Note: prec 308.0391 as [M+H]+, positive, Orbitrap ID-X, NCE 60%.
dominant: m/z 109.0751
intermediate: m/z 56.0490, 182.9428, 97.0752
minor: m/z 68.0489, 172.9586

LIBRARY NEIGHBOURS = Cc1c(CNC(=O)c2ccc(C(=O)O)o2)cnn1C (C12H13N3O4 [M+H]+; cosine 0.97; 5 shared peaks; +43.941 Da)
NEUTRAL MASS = 307.0320
FORMULA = C13H14BrN3O
PRECURSOR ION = C13H15BrN3O+
NAME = 3-bromo-N-[(1,5-dimethyl-1H-pyrazol-4-yl)methyl]benzamide
SMILES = c1(C)c(CNC(=O)c2cccc(Br)c2)cnn1C
